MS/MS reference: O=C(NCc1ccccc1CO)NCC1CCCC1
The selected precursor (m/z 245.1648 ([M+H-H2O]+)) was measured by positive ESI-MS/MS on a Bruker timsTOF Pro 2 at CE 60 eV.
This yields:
strong (>30%): 77.0389 [C6H5+] 91.0545 [C7H7+] 93.0702 [C7H9+]
medium (5-30%): 103.0543 [C8H7+] 120.0807 [C8H10N+]
weak (<5%): 65.0397 [C5H5+] 117.0579 [C8H7N+]
